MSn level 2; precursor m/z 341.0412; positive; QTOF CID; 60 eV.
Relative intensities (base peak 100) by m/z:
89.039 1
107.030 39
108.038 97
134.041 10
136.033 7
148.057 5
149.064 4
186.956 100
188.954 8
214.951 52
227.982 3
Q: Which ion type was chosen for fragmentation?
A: [M+H]+
Q: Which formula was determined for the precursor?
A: C13H15BrFN4O+
Q: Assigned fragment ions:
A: 214.951 C8H5BrFO+, 186.956 C7H5BrF+, 108.038 C7H5F+
Q: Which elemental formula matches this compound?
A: C13H14BrFN4O
Q: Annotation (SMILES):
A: Cc1c(Br)ccc(F)c1C(=O)N(C)Cc1cn(C)nn1
